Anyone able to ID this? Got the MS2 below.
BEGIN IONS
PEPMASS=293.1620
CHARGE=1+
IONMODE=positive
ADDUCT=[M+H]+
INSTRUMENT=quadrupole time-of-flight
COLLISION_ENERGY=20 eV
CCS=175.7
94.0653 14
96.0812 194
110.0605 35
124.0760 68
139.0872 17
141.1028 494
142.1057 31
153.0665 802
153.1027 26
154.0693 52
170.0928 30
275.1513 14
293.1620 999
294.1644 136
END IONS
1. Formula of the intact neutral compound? C14H20N4O3
2. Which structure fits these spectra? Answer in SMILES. CCn1cc(CNC(=O)C23CCC2CNC3)c(=O)[nH]c1=O
